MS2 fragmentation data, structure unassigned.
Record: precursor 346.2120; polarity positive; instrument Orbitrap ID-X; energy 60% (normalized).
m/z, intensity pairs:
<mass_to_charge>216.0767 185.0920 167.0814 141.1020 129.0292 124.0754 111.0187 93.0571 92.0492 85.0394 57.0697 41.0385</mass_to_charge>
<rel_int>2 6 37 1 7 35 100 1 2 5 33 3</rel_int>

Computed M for [M+H]+: 346.2120 - 1.0073 = 345.2047
At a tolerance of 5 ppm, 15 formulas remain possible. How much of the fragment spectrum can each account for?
C14H28ClN7O +1.0 ppm, 51%
C13H28N7O2P +1.5 ppm, 93%
C19H27N3O3 -1.5 ppm, 100%
C12H24FN9O2 +3.0 ppm, 93%
C16H28FN3O4 -4.8 ppm, 99%
Parsimony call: C19H27N3O3 (-1.5 ppm, RDBE 8) beats C16H28FN3O4, which covers the fragments equally but needs more heteroatom kinds.
Can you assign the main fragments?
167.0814 C8H11N2O2+, loss of C11H17NO
124.0754 C7H10NO+, loss of C12H18N2O2
57.0697 C4H9+, loss of C15H19N3O3; butyl cation
Cleavage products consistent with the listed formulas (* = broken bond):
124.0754 *Nc1cccc(OC)c1
With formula C19H27N3O3, the structure that explains the spectrum is COc1cccc(NC(=O)c2cn(CC(C)C)nc2OCC(C)C)c1.
